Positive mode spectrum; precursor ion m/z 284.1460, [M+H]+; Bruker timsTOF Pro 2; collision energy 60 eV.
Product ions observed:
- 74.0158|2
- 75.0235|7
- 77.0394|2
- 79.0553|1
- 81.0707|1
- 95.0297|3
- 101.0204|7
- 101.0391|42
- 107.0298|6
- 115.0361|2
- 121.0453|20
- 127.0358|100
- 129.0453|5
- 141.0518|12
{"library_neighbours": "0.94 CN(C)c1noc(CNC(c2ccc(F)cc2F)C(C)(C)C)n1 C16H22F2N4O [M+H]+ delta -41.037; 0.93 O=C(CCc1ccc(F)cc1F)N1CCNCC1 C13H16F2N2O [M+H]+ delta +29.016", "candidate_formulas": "C15H19F2NO2 (+1.2 ppm), C10H17N7O3 (-2.0 ppm), C9H21N3O7 (+2.7 ppm), C11H26NO3PS (+5.7 ppm); 18 CHNOPSFCl formulas within 10 ppm", "formula": "C15H19F2NO2", "fragments": "127.0358 C7H5F2+; 121.0453 C8H6F+; 101.0391 C8H5+", "smiles": "CC(NC(=O)CCc1ccc(F)cc1F)C1CCOC1"}
